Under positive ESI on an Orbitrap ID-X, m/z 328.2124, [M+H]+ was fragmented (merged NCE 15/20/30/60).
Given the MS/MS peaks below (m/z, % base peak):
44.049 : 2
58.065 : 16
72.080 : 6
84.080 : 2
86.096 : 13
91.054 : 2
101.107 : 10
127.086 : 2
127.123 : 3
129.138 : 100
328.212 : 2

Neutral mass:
327.2059
What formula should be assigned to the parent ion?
C18H26N5O+
Fragmentation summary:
129.138 C7H17N2+; 86.096 C5H12N+; 58.065 C3H8N+
Suggest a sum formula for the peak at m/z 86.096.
C5H12N+
m/z 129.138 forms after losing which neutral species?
C11H9N3O
Which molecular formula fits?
C18H25N5O
Total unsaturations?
9
Functional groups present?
tertiary amine; urea; benzene ring; pyrazole
Give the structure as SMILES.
c1ccccc1Cn1cc(NC(=O)N2CCCN(CC)CC2)cn1
